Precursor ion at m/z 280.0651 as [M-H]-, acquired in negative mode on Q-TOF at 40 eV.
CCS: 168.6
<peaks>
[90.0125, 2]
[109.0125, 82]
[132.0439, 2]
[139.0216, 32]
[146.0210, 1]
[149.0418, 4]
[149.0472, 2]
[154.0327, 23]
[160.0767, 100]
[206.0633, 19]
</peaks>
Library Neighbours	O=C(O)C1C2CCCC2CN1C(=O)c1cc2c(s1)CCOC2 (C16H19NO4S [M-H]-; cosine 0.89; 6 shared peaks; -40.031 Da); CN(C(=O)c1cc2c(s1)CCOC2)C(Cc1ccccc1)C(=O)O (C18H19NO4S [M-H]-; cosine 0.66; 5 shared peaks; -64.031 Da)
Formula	C13H15NO4S
Fragments	206.0633 C11H12NOS-; 154.0327 C7H8NOS-; 139.0216 C7H7OS-; 109.0125 C6H5S-
Groups	carboxylic acid, amide, pyrrolidine, thiophene
Smiles	O=C(O)C1CCCN1C(=O)c1cc2c(s1)CCOC2
